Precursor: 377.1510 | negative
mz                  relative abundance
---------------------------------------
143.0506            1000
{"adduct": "[M-H]-", "formula": "C22H22N2O4", "fragments": "143.0506 C10H7O-", "smiles": "COC(=O)NCc1ccc(NC(=O)C(C)Oc2cccc3ccccc23)cc1", "instrument": "Bruker timsTOF Pro 2", "collision_energy": "40 eV", "ccs": "206.1"}
